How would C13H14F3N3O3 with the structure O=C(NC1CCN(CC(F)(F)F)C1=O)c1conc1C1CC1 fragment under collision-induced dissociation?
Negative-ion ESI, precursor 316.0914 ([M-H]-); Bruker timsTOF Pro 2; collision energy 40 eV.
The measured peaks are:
(229.0430 1000) (249.0500 183) (124.0206 113) [C6H3FNO-] (209.0371 102) (166.0313 93) (110.0243 81) [C5H4NO2-] (187.0328 65) [C7H5F2N2O2-] (122.0250 51) [C6H4NO2-]
CCS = 168.5
